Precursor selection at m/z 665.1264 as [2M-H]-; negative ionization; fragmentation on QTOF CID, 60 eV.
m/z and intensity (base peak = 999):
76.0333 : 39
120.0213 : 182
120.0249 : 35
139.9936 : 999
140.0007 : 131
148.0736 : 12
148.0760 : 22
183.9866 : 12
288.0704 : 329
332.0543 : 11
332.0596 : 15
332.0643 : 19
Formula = C16H15NO5S
Smiles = COc1ccc2c(c1)CCN2S(=O)(=O)c1ccc(C(=O)O)cc1
Name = 4-[(5-methoxy-2,3-dihydro-1H-indol-1-yl)sulfonyl]benzoic acid
